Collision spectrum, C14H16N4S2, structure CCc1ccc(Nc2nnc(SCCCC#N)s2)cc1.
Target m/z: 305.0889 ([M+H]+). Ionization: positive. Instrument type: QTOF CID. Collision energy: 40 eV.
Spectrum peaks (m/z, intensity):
**s >30%** 93.0701 106.0653 119.0608 120.0812 131.0608 146.0846 147.0921 150.0249 151.0328 163.0371 164.0532 179.0642 222.0159 237.0395 238.0465
**m 5-30%** 105.0698
